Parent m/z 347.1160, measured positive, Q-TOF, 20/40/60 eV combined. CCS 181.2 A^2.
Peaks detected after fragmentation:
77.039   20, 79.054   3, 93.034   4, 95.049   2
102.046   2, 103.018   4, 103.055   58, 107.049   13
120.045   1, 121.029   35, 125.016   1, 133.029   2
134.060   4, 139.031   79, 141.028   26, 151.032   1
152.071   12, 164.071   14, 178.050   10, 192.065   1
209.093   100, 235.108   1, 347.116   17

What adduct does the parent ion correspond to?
[M+H]+
Which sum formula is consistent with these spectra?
C18H19ClN2O3
What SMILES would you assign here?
CNC(=O)c1ccc(OCC(=O)NC(C)c2ccccc2Cl)cc1
Proper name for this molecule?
4-({[1-(2-chlorophenyl)ethyl]carbamoyl}methoxy)-N-methylbenzamide
